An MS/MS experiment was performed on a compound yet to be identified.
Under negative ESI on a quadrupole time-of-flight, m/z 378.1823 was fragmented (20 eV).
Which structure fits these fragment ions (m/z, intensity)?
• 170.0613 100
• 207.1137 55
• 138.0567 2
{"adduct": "[M-H]-", "formula": "C22H25N3O3", "smiles": "C(CNC(=O)c1ccc2ccccc2c1)C(=O)N1CCCC1C(=O)NC1CC1"}
